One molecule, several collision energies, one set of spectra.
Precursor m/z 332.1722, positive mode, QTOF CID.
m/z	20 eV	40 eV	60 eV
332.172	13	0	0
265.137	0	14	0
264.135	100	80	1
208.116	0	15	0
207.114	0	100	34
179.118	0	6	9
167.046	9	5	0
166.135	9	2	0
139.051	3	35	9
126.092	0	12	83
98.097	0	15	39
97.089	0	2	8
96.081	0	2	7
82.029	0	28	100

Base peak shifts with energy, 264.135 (C13H18N3O3+) first, then 82.029 (C4H4NO+) at the top of the ramp.
Fragmented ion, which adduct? [M+H]+. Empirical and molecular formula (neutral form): C16H21N5O3. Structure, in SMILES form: Cn1c(=O)ccn(CC(=O)N2CCCCC2Cn2cccn2)c1=O. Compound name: 3-methyl-1-(2-oxo-2-{2-[(1H-pyrazol-1-yl)methyl]piperidin-1-yl}ethyl)-1,2,3,4-tetrahydropyrimidine-2,4-dione.
